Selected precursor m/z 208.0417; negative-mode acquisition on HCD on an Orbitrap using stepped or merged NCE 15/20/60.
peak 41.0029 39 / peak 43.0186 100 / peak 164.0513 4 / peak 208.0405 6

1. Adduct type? [M-H]-
2. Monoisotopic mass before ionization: 209.0488
3. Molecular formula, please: C10H8FNO3
4. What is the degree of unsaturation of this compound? 7
5. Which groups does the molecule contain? carboxylic acid; benzene ring; aryl fluoride
6. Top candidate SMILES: O=C(O)C1CC(c2ccc(F)cc2)=NO1
